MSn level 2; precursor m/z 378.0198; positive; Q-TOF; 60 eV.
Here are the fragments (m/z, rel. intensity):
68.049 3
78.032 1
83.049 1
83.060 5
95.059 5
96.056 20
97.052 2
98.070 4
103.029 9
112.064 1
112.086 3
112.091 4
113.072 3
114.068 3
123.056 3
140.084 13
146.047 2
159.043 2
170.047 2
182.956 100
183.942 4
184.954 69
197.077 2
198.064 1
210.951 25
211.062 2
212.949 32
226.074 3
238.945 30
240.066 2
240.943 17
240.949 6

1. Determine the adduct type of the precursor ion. [M+H]+
2. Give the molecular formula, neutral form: C14H12BrN5O3
3. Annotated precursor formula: C14H13BrN5O3+
4. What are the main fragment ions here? 210.951 C7H4BrN2O+; 182.956 C6H4BrN2+; 140.084 C6H10N3O+; 103.029 C6H3N2+; 98.070 C4H8N3+; 96.056 C4H6N3+; 95.059 C5H7N2+; 83.060 C4H7N2+
5. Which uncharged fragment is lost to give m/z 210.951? C7H9N3O2
6. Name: 6-bromo-4-[3-(6-oxopiperidin-3-yl)-1,2,4-oxadiazol-5-yl]-2,3-dihydro-1H-1,3-benzodiazol-2-one
7. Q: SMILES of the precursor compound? O=C1CCC(c2noc(-c3cc(Br)cc4[nH]c(=O)[nH]c34)n2)CN1
